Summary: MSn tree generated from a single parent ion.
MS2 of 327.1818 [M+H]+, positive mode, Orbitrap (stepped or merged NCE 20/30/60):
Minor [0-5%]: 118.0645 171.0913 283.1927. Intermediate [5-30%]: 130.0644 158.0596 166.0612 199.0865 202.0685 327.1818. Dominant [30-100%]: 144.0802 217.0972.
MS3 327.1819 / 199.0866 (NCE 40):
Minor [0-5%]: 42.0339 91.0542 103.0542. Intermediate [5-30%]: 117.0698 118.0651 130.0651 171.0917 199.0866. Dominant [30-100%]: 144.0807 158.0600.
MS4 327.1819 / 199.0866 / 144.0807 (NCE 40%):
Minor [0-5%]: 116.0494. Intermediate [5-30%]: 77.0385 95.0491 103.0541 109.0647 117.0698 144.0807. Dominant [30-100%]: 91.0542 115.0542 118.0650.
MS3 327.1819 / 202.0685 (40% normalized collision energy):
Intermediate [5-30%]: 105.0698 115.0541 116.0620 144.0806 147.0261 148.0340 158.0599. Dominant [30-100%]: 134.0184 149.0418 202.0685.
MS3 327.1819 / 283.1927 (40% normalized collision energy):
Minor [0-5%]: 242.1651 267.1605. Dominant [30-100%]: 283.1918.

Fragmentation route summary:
C18H23N4O2+, minus C6H12N2O gives C12H11N2O+, minus C2HNO gives C10H10N+
C18H23N4O2+, minus CO2 gives C17H23N4+
Formula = C18H22N4O2
Smiles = Cc1cccc(-c2nc(C(=O)N3CC(=O)N(C)C(C)C3)c(C)[nH]2)c1
Name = 1,6-dimethyl-4-[5-methyl-2-(3-methylphenyl)-1H-imidazole-4-carbonyl]piperazin-2-one
